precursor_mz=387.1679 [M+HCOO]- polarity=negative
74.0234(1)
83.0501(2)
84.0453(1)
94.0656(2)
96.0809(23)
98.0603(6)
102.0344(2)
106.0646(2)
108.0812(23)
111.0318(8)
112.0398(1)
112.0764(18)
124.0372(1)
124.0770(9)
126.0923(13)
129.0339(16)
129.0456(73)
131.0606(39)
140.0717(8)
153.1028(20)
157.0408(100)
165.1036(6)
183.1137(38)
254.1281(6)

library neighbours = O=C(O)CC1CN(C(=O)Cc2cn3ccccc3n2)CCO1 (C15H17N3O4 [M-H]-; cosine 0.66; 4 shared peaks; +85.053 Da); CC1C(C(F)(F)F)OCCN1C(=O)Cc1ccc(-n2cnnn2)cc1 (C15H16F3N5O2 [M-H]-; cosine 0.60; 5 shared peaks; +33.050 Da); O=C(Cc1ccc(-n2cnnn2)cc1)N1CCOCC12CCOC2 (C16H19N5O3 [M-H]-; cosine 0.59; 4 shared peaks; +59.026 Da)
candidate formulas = C15H31FO3S2 (-0.5 ppm), C18H22N4O3 (+1.5 ppm), C9H27N8O2PS (-5.4 ppm), C14H28ClFN2O4 (-7.2 ppm); 50 CHNOPSFCl formulas within 10 ppm
formula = C18H22N4O3
groups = amide, benzene ring, pyrrolidine, pyrazole
smiles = N1(C(=O)Cc2ccc3cn[nH]c3c2)CC2COCCC2(C(=O)NC)C1
instrument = Bruker timsTOF Pro 2
collision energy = 60 eV
ccs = 196.6
